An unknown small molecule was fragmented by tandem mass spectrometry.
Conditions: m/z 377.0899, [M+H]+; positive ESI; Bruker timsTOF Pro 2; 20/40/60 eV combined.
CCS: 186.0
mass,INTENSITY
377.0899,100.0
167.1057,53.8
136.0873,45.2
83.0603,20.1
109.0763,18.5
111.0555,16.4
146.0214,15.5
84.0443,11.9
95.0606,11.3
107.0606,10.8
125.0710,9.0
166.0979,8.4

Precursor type [M+H]+; M(neutral) = 377.0899 - 1.0073 = 376.0826 Da.
Against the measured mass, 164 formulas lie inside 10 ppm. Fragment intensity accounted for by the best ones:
C14H13ClF4N6 0.0 ppm, 100%
C18H17ClN2O5 +0.1 ppm, 100%
C17H17N2O6P +0.5 ppm, 100%
C13H14F2N4O7 -1.1 ppm, 100%
C14H15F3N4O3S +2.5 ppm, 100%
Fragment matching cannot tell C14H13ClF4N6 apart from C14H15F3N4O3S; the correct formula is C14H15F3N4O3S (+2.5 ppm, RDBE 8).
Sub-formulas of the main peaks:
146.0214 C6H3F3N+, loss of C8H13N3O3S
136.0873 C7H10N3+, loss of C7H6F3NO3S
111.0555 C5H7N2O+, loss of C9H9F3N2O2S
109.0763 C6H9N2+, loss of C8H7F3N2O3S
83.0603 C4H7N2+, loss of C10H9F3N2O3S
Fragment-to-structure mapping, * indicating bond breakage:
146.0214 *c1ccc(C(F)(F)F)nc1
111.0555 *OC(*)c1cnn(C)c1
109.0763 *CC(*)c1cnn(C)c1
83.0603 *c1cnn(C)c1
Formula C14H15F3N4O3S - structure Cn1cc(C2CN(S(=O)(=O)c3ccc(C(F)(F)F)nc3)CCO2)cn1.
